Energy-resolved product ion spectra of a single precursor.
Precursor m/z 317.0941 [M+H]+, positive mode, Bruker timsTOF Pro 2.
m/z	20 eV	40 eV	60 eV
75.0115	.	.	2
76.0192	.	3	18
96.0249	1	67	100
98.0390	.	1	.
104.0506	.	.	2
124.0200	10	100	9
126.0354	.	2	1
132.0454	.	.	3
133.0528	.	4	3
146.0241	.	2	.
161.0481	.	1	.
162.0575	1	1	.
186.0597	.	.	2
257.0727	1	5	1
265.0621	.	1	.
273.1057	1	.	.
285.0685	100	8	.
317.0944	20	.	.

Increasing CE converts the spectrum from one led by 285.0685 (C15H10FN2O3+) to one led by 96.0249 (C5H3FN+).
Fragments: 285.0685 C15H10FN2O3+, 124.0200 C6H3FNO+, 96.0249 C5H3FN+
Formula: C16H13FN2O4
Name: methyl 4-(5-fluoropyridine-3-carbonyl)-3,4-dihydro-2H-1,4-benzoxazine-8-carboxylate
Smiles: c1(C(=O)N2CCOc3c(C(=O)OC)cccc32)cncc(F)c1
